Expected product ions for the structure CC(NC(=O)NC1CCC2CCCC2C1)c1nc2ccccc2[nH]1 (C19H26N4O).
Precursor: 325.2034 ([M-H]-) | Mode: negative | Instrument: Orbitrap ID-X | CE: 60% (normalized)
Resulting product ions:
160.087 (100) [C9H10N3-] 144.069 (4) [C9H8N2-] 143.061 (6) [C9H7N2-] 117.045 (41) [C7H5N2-]
